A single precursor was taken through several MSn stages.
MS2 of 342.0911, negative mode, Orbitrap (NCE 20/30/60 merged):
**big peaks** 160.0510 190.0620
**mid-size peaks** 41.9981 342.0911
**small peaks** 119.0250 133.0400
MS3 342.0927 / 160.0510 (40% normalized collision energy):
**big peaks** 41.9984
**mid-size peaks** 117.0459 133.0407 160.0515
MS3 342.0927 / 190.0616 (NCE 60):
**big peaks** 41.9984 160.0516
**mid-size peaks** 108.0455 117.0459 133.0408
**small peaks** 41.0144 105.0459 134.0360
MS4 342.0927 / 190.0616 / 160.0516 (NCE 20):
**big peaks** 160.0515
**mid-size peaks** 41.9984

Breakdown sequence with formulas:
C17H16N3O3S-, minus C9H10O2S gives C8H6N3O-
C17H16N3O3S-, minus C8H8OS gives C9H8N3O2-, minus CH2O gives C8H6N3O-
Adduct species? [M-H]-. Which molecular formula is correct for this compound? C17H17N3O3S. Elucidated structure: Cc1ccc(CCc2nc(-c3cc4c([nH]c3=O)CCOC4)no2)s1.
